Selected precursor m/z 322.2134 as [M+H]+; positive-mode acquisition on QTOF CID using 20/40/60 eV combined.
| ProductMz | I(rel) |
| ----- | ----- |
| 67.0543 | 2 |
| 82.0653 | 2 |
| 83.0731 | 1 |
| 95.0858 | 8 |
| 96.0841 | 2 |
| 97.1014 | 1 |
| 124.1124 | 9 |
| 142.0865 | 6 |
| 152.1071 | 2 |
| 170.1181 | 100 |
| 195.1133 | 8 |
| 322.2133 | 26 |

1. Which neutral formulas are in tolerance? C15H32NO4P (-2.4 ppm), C17H27N3O3 (+2.7 ppm), C15H29F2N3S (+3.4 ppm), C17H30ClF2N (+8.2 ppm); 15 CHNOPSFCl formulas within 10 ppm
2. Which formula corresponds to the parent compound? C17H27N3O3
3. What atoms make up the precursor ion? C17H28N3O3+
4. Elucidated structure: CC1CC(C(=O)O)CC(C)N1Cc1noc(C2CCCCC2)n1
